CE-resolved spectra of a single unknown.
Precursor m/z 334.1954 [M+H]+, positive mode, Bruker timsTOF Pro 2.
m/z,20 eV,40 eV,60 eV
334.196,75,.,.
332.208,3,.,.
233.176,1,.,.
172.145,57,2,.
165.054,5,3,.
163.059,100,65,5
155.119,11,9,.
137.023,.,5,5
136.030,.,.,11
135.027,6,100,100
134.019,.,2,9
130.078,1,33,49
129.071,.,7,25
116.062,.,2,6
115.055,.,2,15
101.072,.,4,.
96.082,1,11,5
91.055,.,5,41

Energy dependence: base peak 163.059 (C10H11S+) at low CE -> 135.027 (C8H7S+) at high CE.
formula: C18H27N3OS
smiles: C1CCSc2ccccc2C1NC1CCN(CC(=O)NC)CC1
name: N-methyl-2-{4-[(2,3,4,5-tetrahydro-1-benzothiepin-5-yl)amino]piperidin-1-yl}acetamide
